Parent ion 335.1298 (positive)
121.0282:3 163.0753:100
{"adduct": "[M+H]+", "candidate_formulas": "C10H21ClF2N4O4 (+1.7 ppm), C22H14N4 (+2.0 ppm), C14H18N6O2S (+4.0 ppm), C18H22O4S (-4.1 ppm); 36 CHNOPSFCl formulas within 5 ppm", "formula": "C14H18N6O2S", "precursor_ion": "C14H19N6O2S+", "fragments": "163.0753 C10H11O2+; 121.0282 C7H5O2+", "smiles": "CCCOc1ccc(C(=O)NC(=S)Nc2nnn(CC)n2)cc1", "instrument": "Orbitrap ID-X", "collision_energy": "15% (normalized)"}
